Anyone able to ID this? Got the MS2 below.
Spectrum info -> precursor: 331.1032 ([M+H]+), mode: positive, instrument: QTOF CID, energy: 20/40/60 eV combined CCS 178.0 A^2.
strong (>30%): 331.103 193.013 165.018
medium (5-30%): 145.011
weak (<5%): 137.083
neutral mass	330.0951
precursor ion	C16H16FN4OS+
fragments	193.013 C10H6FOS+, 165.018 C9H6FS+
formula	C16H15FN4OS
rdbe	11
groups	amide; benzene ring; thiophene; aryl fluoride
smiles	Cc1c(C(=O)N2CCn3c(C)nnc3C2)sc2cccc(F)c12
